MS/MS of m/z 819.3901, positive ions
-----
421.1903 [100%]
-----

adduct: [2M+Na]+
formula: C23H27FN2O3
fragments: 421.1903 C23H27FN2NaO3+
instrument: Bruker timsTOF Pro 2
collision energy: 40 eV
ccs: 274.1
